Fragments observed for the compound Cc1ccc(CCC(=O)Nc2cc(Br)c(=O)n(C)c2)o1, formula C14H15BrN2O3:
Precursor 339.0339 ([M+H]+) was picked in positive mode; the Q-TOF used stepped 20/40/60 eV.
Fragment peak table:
95.0494 484
95.0608 144
96.0682 111
106.0288 110
124.0633 249
165.0658 118
187.9582 138
201.9742 106
202.9815 657
203.9761 182
228.9609 157
242.9760 142
339.0348 999
CCS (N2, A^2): 166.3
